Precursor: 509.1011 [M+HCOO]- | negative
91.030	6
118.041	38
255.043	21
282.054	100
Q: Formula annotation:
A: C22H18Cl2N8
Q: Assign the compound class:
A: Organoheterocyclic compounds > Diazines > Pyrimidines and pyrimidine derivatives
Q: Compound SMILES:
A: Cc1cnc(-c2cnc(NCCNc3ccc(C#N)cn3)nc2-c2ccc(Cl)cc2Cl)[nH]1
Q: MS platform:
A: Orbitrap ID-X
Q: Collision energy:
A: NCE 60%
